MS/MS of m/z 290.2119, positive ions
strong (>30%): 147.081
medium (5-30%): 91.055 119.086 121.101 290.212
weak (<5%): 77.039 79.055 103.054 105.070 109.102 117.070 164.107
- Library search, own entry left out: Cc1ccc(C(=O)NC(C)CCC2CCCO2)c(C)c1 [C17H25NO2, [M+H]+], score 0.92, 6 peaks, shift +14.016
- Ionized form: [M+H]+
- Monoisotopic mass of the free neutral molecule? 289.2042
- Molecular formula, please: C18H27NO2
- What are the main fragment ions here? 147.081 C10H11O+, 119.086 C9H11+, 91.055 C7H7+
- Structure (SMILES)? Cc1cc(C)c(C(=O)NCC2CCCC(CO)C2)c(C)c1
- Instrument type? Bruker timsTOF Pro 2
- Collision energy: 20/40/60 eV combined
- Collision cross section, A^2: 175.0
